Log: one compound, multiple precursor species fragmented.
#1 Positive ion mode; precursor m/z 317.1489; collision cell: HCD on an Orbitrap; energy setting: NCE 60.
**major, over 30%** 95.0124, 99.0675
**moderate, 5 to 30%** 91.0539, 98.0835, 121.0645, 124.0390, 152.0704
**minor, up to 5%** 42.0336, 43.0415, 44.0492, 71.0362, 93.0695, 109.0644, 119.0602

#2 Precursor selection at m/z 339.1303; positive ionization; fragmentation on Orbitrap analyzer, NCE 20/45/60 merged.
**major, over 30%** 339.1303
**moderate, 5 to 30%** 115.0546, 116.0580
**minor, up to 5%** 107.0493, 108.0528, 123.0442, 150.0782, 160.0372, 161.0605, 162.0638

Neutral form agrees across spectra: 316.1416 from 317.1489 as [M+H]+, 316.1411 from 339.1303 as [M+Na]+.
1. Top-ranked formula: C17H20N2O4
2. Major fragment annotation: from the [M+Na]+ precursor, 161.0605 C10H9O2+; 160.0372 C7H7NNaO2+
3. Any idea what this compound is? N-(3-{[2-(2-methylphenoxy)acetyl]amino}propyl)-2-furamide
4. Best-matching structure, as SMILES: C(CCNC(=O)c1ccco1)NC(=O)COc1ccccc1C
